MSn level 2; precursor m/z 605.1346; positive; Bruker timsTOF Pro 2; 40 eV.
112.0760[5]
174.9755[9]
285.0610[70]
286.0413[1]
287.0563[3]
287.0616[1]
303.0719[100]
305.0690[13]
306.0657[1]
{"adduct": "[2M+H]+", "formula": "C13H13ClF2N2O2", "fragments": "174.9755 C7H2ClF2O+, 112.0760 C6H10NO+", "smiles": "O=C1CCCC(CNC(=O)c2c(F)ccc(F)c2Cl)N1"}
